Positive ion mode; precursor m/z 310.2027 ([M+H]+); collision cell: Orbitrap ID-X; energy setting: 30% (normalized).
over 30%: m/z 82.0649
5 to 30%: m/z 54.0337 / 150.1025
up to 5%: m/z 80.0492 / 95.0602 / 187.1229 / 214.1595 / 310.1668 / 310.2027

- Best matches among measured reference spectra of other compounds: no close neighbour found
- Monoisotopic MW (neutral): 309.1953
- Which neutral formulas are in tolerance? C18H23N5 (+0.3 ppm), C10H27N7O2S (+2.4 ppm), C15H24FN5O (-3.4 ppm), C17H27NO4 (+4.6 ppm); 6 CHNOPSFCl formulas within 5 ppm
- Elemental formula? C18H23N5
- MS2 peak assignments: 150.1025 C8H12N3+; 82.0649 C5H8N+; 54.0337 C3H4N+
- How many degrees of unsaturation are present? 10
- Give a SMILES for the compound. CC(C)c1nc2ccccc2n1C1CN(CCn2cccn2)C1
